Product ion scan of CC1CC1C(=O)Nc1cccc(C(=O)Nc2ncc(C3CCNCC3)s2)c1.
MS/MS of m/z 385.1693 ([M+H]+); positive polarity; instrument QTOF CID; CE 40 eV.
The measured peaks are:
MINOR at m/z 367.160 [C20H23N4OS+]; 83.050 [C5H7O+]; 120.045 [C7H6NO+].
MODERATE at m/z 174.092 [C11H12NO+].
MAJOR at m/z 202.087 [C12H12NO2+].
Ion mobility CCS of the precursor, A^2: 188.3
